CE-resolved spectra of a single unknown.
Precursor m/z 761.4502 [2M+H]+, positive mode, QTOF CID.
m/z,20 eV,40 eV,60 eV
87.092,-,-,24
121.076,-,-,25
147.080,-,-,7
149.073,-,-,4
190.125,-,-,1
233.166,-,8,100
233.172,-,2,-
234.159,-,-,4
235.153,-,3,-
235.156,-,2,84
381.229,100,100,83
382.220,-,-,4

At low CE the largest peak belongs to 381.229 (C22H29N4O2+); by high CE, 233.166 (C14H21N2O+) is largest.
1. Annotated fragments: 381.229 C22H29N4O2+, 235.156 C12H19N4O+, 233.166 C14H21N2O+, 121.076 C7H9N2+, 87.092 C4H11N2+
2. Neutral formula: C22H28N4O2
3. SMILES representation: O=C(CCCc1ccccc1)N1CCN(C(=O)C2CCc3cn[nH]c3C2)CC1
